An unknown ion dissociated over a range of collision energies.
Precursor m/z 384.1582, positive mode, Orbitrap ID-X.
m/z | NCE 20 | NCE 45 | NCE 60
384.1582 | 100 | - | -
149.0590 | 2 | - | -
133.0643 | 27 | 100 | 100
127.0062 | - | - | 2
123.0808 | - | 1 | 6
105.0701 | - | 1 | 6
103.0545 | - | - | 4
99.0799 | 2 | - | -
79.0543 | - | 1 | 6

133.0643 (C9H9O+) becomes the base peak at high energy, while 384.1582 (C20H23ClN5O+) holds that role at low energy.
Q: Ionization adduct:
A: [M+H]+
Q: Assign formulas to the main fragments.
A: 133.0643 C9H9O+
Q: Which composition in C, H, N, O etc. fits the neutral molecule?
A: C20H22ClN5O
Q: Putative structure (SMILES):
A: c1cc(C(=O)N2CCCN(c3nnc4ccc(Cl)cn34)CC2)ccc1CC
Q: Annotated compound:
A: 1-{6-CHLORO-[1,2,4]TRIAZOLO[4,3-A]PYRIDIN-3-YL}-4-(4-ETHYLBENZOYL)-1,4-DIAZEPANE
